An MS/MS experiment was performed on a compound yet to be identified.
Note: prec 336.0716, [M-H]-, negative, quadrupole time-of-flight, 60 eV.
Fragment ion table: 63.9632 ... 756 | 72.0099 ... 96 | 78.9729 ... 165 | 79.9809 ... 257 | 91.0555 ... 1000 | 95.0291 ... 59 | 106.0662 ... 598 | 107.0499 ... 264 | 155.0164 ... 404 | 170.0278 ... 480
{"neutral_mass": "337.0784", "precursor_ion": "C16H15FNO4S-", "fragments": "170.0278 C7H8NO2S-; 155.0164 C7H7O2S-; 95.0291 C6H4F-; 91.0555 C7H7-; 79.9809 H2NO2S-; 78.9729 HNO2S-; 72.0099 C2H2NO2-; 63.9632 O2S-", "formula": "C16H16FNO4S", "rdbe": "9", "groups": "carboxylic acid; sulfonamide; benzene ring; aryl fluoride", "smiles": "Cc1ccc(S(=O)(=O)NC(Cc2ccc(F)cc2)C(=O)O)cc1"}
